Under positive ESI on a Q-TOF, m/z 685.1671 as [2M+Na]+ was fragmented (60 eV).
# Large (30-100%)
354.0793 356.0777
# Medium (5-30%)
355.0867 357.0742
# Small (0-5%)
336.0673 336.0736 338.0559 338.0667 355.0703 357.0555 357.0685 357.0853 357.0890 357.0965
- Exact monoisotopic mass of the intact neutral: 331.0895
- What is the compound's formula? C13H22BrN3O2
- RDBE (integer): 4
